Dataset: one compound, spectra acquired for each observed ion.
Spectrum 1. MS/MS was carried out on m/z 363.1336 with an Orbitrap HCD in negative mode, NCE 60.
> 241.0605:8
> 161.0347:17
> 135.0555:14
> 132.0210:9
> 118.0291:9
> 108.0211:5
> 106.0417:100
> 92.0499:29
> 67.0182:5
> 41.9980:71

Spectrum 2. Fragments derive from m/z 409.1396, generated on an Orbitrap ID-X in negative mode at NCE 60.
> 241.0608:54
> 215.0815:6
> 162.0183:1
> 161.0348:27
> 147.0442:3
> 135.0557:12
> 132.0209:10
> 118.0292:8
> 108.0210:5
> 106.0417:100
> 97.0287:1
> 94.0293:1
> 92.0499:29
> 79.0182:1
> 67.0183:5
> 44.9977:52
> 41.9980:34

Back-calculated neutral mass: 364.1409 from 363.1336 as [M-H]-; 364.1414 from 409.1396 as [M+HCOO]-.
- Elemental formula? C21H20N2O4
- Assign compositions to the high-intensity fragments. from the [M-H]- precursor, 161.0347 C8H5N2O2-, 135.0555 C7H7N2O-, 106.0417 C7H6O-, 92.0499 C6H6N-, 41.9980 CNO-
- Assigned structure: C(C(=O)Nc1cccc(C(=O)NCc2ccco2)c1)c1ccc(OC)cc1
